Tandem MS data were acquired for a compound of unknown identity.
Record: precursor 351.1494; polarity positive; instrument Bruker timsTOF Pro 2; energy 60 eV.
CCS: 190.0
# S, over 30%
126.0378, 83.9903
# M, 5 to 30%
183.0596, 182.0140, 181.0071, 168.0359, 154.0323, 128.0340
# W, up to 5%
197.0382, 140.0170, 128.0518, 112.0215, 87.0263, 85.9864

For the [M+H]+ case the neutral comes to 351.1494 - 1.0073 = 350.1421 Da.
My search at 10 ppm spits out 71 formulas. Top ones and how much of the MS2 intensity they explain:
C14H27N2O4PS -2.3 ppm, 95%
C16H22N4O3S +2.5 ppm, 100%
C10H23N8O2PS +5.4 ppm, 99%
Result: C16H22N4O3S explains the most MS/MS signal at +2.5 ppm, RDBE 8.
Here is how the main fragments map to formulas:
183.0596 C8H11N2OS+, loss of C8H12N2O2
182.0140 C7H6N2O2S+, loss of C9H17N2O
181.0071 C7H5N2O2S+, loss of C9H18N2O
168.0359 C7H8N2OS+, loss of C9H15N2O2
154.0323 C7H8NOS+, loss of C9H15N3O2
126.0378 C6H8NS+, loss of C10H15N3O3
83.9903 C3H2NS+, loss of C13H21N3O3
These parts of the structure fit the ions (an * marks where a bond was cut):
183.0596 *CN(*)C(=O)c1cnc(C(C)C)s1
168.0359 *N(*)C(=O)c1cnc(C(C)C)s1
154.0323 *C(=O)c1cnc(C(C)C)s1
126.0378 *c1cnc(C(C)C)s1
Identification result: 3-[5-(propan-2-yl)-1,3,4-oxadiazol-2-yl]-4-[2-(propan-2-yl)-1,3-thiazole-5-carbonyl]morpholine (C16H22N4O3S) with SMILES CC(C)c1nnc(C2COCCN2C(=O)c2cnc(C(C)C)s2)o1.
